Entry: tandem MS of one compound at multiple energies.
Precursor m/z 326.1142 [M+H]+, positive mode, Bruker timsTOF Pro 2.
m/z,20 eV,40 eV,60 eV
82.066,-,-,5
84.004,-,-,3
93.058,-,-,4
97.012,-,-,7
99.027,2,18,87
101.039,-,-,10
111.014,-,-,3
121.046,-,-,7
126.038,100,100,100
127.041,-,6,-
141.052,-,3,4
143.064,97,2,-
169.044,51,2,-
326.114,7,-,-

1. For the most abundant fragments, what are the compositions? 169.044 C7H9N2OS+
2. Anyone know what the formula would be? C15H17F2N3OS
3. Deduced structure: n1cc(CC)sc1CNC(=O)NCCc1cc(F)cc(F)c1
